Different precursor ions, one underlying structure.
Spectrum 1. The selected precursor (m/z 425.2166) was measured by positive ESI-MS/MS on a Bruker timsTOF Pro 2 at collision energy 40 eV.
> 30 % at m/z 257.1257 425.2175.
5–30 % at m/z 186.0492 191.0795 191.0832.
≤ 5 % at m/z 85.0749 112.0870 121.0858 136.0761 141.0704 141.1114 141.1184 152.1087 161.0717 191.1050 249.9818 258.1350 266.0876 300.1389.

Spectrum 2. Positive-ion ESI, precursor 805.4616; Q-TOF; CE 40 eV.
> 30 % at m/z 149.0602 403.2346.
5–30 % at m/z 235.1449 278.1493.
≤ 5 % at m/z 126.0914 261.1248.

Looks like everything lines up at 402.2274 from 425.2166 as [M+Na]+, 402.2272 from 805.4616 as [2M+H]+ neutral.
1. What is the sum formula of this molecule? C21H30N4O4
2. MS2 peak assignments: from the [2M+H]+ precursor, 403.2346 C21H31N4O4+, 278.1493 C14H20N3O3+, 235.1449 C13H19N2O2+, 149.0602 C9H9O2+, 126.0914 C7H12NO+
3. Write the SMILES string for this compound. CCCN1CC(NC(=O)N2CCN(C(=O)c3ccc(C)c(OC)c3)CC2)CC1=O
